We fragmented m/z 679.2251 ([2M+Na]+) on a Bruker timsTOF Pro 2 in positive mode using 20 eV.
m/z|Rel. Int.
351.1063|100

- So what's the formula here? C16H16N4O4
- Product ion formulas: 351.1063 C16H16N4NaO4+
